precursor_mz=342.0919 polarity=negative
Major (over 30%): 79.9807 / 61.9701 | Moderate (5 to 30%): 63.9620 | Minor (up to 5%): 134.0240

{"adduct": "[M-H]-", "candidate_formulas": "C17H17N3O3S (+0.3 ppm), C15H11F2N7O (-0.4 ppm), C13H21F3NO2PS (+2.6 ppm); 39 CHNOPSFCl formulas within 5 ppm", "formula": "C17H17N3O3S", "smiles": "COc1ccc2c(-c3ccc(CNS(N)(=O)=O)cc3)ccnc2c1", "name": "Enpp-1-IN-1", "instrument": "Orbitrap ID-X", "collision_energy": "NCE 60"}
